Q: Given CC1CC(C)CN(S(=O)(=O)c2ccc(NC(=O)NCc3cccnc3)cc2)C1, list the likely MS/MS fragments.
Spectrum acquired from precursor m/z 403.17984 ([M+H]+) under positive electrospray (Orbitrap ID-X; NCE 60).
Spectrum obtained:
Intense, > 30 %: m/z 92.04900 [C6H6N+], 108.04389, 135.05482 [C7H7N2O+]
Moderate, 5–30 %: m/z 65.03823 [C5H5+], 70.06471 [C4H8N+], 80.04897 [C5H6N+], 93.05686 [C6H7N+], 98.09596 [C6H12N+], 110.05959, 112.11158 [C7H14N+], 114.12725 [C7H16N+], 156.01071 [C6H6NO2S+]
Faint, ≤ 5 %: m/z 44.04931 [C2H6N+], 55.05400 [C4H7+], 109.07526 [C6H9N2+], 226.09721 [C13H12N3O+], 227.10344 [C13H13N3O+]
